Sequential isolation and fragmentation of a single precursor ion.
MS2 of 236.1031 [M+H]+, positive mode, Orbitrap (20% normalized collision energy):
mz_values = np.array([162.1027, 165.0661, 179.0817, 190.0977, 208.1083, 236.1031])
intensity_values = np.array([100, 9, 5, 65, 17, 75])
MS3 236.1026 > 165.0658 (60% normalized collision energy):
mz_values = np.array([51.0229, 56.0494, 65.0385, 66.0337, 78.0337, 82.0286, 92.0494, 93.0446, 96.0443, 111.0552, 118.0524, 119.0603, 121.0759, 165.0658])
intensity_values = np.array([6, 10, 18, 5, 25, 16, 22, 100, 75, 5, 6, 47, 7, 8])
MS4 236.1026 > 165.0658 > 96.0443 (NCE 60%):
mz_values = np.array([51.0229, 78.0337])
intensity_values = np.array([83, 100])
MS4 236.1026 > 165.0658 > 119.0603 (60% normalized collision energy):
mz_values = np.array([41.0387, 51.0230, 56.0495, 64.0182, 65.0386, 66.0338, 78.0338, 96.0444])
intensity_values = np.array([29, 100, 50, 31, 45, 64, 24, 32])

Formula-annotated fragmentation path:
C11H14N3O3+ -(C3H5NO)-> C8H9N2O2+ -(C3H3NO)-> C5H6NO+
C11H14N3O3+ -(C3H5NO)-> C8H9N2O2+ -(CH2O2)-> C7H7N2+
{"formula": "C11H13N3O3", "name": "6-(4-methyl-3-oxopiperazin-1-yl)pyridine-2-carboxylic acid", "smiles": "CN1CCN(c2cccc(C(=O)O)n2)CC1=O"}
